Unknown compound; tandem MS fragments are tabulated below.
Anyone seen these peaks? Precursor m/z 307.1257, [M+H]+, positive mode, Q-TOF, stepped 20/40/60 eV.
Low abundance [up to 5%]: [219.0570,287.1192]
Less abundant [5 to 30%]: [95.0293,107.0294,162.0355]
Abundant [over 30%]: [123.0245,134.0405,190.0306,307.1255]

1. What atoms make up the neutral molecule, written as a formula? C16H16F2N2O2
2. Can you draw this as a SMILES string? C1(C)CCN(C(=O)c2ncoc2-c2ccccc2F)CC1F
